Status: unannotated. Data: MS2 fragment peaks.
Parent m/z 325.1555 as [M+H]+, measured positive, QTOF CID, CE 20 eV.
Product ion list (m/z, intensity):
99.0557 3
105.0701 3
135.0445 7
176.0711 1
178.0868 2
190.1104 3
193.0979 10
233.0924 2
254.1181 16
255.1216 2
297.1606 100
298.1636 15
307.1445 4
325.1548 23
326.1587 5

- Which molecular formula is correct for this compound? C19H20N2O3
- Give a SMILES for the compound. c1cc(C(=O)O)ccc1CN1CCNC(=O)C1c1ccccc1C
- Compound: 4-{[2-(2-methylphenyl)-3-oxopiperazin-1-yl]methyl}benzoic acid
